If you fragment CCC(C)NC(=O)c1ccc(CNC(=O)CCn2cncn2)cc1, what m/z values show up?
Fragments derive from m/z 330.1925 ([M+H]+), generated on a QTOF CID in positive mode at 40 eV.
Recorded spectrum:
MZ	int	Annotation
91.055	0.178	C7H7+
105.034	0.209	C7H5O+
105.058	0.445	C7H7N+
124.051	0.299	C5H6N3O+
133.053	0.321	C6H5N4+
134.060	0.331	C8H8NO+
142.066	0.225	C10H8N+
170.061	0.291	C11H8NO+
187.087	0.143	C11H11N2O+
188.071	1.000	C11H10NO2+
190.123	0.283	C12H16NO+
257.104	0.883	C13H13N4O2+
CCS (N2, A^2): 175.1
